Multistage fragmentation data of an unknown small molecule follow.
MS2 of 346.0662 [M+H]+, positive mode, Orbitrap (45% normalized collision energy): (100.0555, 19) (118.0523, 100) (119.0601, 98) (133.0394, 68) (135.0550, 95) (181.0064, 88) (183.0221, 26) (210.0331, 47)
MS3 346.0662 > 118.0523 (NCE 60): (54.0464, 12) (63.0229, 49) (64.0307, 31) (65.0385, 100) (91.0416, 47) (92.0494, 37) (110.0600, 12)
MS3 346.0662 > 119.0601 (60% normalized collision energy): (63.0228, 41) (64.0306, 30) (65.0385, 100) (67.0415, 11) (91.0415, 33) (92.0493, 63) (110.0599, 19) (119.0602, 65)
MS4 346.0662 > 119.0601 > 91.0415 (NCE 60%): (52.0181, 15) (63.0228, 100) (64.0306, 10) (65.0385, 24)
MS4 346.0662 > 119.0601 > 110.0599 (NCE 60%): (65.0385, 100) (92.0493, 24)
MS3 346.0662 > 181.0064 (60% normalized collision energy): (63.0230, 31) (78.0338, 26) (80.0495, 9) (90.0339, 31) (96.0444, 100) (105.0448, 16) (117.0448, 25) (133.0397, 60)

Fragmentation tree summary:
C13H14F2N3O4S+ -(C6H8F2NO4S)-> C7H6N2+
C13H14F2N3O4S+ -(C6H7F2NO4S)-> C7H7N2+ -(CH2N)-> C6H5N+
C13H14F2N3O4S+ -(C6H9F2NO2)-> C7H5N2O2S+
Question: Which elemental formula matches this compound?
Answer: C13H13F2N3O4S
Question: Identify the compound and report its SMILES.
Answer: O=C(O)C1CN(S(=O)(=O)c2c[nH]c3ncccc23)CCC1(F)F
